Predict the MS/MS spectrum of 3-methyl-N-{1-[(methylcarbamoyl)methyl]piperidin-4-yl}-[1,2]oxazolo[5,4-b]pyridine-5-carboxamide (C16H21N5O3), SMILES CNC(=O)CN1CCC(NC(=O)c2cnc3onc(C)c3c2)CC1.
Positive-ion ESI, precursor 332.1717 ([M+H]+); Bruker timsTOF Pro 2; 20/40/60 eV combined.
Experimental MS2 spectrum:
332.172 : 100 = C16H22N5O3+, 161.035 : 59 = C8H5N2O2+, 273.136 : 59 = C14H17N4O2+, 230.093 : 40 = C12H12N3O2+, 133.040 : 13 = C7H5N2O+, 96.082 : 8 = C6H10N+, 134.024 : 7, 155.119 : 7 = C8H15N2O+
